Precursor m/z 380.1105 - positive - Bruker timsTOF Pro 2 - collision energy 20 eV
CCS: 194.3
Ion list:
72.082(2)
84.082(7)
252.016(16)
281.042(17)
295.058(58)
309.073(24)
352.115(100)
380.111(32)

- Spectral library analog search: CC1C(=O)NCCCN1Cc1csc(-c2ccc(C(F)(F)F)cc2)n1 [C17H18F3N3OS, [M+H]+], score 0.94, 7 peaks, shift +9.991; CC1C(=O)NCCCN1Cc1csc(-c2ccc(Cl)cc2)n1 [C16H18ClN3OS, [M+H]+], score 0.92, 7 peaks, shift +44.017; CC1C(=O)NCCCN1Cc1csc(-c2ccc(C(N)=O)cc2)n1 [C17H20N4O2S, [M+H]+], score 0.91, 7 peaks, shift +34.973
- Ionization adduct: [M+H]+
- Possible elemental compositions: C11H27Cl2N5OS2 (-0.5 ppm), C17H18F5NOS (+0.8 ppm), C17H21N3O3S2 (+2.1 ppm), C14H23ClN3O5P (-8.3 ppm), C16H20ClF2NO5 (+9.0 ppm); 130 CHNOPSFCl formulas within 10 ppm
- Chemical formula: C17H21N3O3S2
- Suggested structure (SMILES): CC1C(=O)NCCCN1Cc1csc(-c2ccc(S(C)(=O)=O)cc2)n1
- Exam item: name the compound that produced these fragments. 4-{[2-(4-methanesulfonylphenyl)-1,3-thiazol-4-yl]methyl}-3-methyl-1,4-diazepan-2-one
